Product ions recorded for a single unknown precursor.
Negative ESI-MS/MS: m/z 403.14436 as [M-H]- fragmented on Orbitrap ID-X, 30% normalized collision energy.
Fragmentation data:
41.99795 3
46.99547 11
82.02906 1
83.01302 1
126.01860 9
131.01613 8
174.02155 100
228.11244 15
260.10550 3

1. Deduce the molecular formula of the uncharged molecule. C19H24N4O4S
2. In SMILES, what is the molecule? C1CN(C(=O)c2c[nH]c3ccccc23)CCN1C(=O)NC(CCSC)C(=O)O
